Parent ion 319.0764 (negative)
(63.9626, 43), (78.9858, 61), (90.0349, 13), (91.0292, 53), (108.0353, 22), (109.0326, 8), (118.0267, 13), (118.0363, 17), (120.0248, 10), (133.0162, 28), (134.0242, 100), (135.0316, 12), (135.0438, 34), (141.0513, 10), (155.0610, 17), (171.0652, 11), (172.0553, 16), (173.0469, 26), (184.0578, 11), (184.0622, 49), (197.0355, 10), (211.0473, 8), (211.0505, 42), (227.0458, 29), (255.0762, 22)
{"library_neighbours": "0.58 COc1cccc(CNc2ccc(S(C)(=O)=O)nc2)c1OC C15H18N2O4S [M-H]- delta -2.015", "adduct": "[M-H]-", "candidate_formulas": "C11H19ClF2O6 (-0.5 ppm), C15H16N2O4S (+1.9 ppm), C10H11F3N6O3 (-2.5 ppm), C17H14F2O4 (-7.3 ppm), C12H20N2O4S2 (-8.7 ppm); 78 CHNOPSFCl formulas within 10 ppm", "formula": "C15H16N2O4S", "fragments": "211.0505 C12H7N2O2-; 135.0438 C8H7O2-; 134.0242 C7H4NO2-; 133.0162 C7H3NO2-; 91.0292 C5H3N2-; 90.0349 C6H4N-; 78.9858 CH3O2S-; 63.9626 O2S-", "name": "N-[(2,3-dihydro-1,4-benzodioxin-6-yl)methyl]-6-methanesulfonylpyridin-3-amine", "smiles": "CS(=O)(=O)c1ccc(NCc2ccc3c(c2)OCCO3)cn1", "instrument": "Bruker timsTOF Pro 2", "collision_energy": "60 eV", "ccs": "181.1"}
